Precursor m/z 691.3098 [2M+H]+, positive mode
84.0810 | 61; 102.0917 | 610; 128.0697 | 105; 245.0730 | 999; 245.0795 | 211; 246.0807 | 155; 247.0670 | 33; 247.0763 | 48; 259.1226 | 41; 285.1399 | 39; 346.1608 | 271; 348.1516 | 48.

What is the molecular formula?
C18H23N3O2S
Proposed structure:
Cc1cccc(Cc2sc(NC(=O)N3CCC(O)CC3)nc2C)c1
MS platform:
Bruker timsTOF Pro 2
Which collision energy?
60 eV
Collision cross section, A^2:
259.0
